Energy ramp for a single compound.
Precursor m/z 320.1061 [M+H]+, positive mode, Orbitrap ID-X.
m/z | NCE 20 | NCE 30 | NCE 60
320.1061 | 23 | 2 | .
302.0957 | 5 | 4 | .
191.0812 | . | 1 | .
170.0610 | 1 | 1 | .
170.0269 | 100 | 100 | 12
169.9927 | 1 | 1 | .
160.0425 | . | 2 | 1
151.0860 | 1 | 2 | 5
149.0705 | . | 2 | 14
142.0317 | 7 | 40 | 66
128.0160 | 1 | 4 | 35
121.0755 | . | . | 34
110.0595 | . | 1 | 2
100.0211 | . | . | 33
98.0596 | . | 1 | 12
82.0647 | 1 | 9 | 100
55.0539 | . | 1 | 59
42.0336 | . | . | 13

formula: C15H17N3O3S
smiles: CC(=O)Nc1ccc(NC(=O)CSc2nc(C)c(C)o2)cc1
